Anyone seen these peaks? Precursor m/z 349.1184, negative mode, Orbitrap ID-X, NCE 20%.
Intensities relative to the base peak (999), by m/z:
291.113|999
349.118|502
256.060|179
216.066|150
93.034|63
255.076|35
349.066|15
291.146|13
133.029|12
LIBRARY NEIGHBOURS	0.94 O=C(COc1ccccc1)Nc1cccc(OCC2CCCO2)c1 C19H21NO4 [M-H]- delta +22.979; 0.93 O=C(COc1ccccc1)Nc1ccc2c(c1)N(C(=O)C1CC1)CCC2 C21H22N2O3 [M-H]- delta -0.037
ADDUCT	[M-H]-
FORMULA	C20H18N2O4
PRECURSOR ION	C20H17N2O4-
SMILES	O=C(COc1ccccc1)Nc1cccc(C(=O)NCc2ccco2)c1
